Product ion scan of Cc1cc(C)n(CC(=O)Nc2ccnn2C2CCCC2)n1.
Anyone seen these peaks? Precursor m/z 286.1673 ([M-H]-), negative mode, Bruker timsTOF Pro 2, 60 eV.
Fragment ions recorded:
         mz  norm. int.         Ion
    82.0407       100.0     C3H4N3-
    95.0613        10.4     C5H7N2-
   107.0611        28.6     C6H7N2-
   176.0836         5.4   C9H10N3O-
CCS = 171.8
